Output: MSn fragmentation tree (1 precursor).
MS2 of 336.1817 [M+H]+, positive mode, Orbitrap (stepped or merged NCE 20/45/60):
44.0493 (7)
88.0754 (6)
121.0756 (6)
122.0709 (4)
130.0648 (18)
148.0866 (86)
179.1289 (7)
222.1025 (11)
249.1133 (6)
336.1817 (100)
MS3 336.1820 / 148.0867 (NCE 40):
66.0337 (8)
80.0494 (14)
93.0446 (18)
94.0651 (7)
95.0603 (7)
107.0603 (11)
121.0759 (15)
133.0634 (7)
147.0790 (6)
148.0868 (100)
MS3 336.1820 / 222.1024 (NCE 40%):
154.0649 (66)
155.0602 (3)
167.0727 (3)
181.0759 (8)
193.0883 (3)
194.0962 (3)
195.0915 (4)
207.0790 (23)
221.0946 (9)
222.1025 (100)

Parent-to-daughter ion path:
C19H22N5O+, minus C11H12N2O gives C8H10N3+
C19H22N5O+, minus C5H10N2O gives C14H12N3+
FORMULA	C19H21N5O
NAME	2-(1H-indol-3-yl)-N-methyl-N-[1-(6-methylpyridazin-3-yl)azetidin-3-yl]acetamide
SMILES	Cc1ccc(N2CC(N(C)C(=O)Cc3c[nH]c4ccccc34)C2)nn1
